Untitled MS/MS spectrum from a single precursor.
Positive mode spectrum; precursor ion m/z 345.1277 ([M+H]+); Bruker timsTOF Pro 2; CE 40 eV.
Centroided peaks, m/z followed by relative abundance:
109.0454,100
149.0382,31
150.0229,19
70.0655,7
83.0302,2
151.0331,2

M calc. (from [M+H]+): 345.1277 - 1.0073 = 344.1204 Da
10 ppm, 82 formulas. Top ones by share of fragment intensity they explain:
C15H21FN2O4S -0.5 ppm, 100%
C13H15F3N6O2 -1.3 ppm, 100%
C9H22FN6O3PS +2.5 ppm, 100%
C16H17FN6S -4.4 ppm, 100%
C10H16F4N6O3 -4.6 ppm, 100%
Tied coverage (C15H21FN2O4S / C13H15F3N6O2). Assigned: C15H21FN2O4S | -0.5 ppm | RDBE 6
Explaining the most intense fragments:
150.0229 C4H8NO3S+, loss of C11H14FNO
149.0382 C4H9N2O2S+, loss of C11H13FO2
109.0454 C7H6F+, loss of C8H16N2O4S; fluorobenzyl
70.0655 C4H8N+, loss of C11H14FNO4S; pyrrolinium (proline/pyrrolidine immonium)
Fragment-to-structure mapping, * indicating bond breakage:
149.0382 *NS(=O)(=O)N1CCCC1*
109.0454 *Cc1ccc(F)cc1
Identified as CCC(Cc1ccc(F)cc1)NS(=O)(=O)N1CCCC1C(=O)O (molecular formula C15H21FN2O4S).
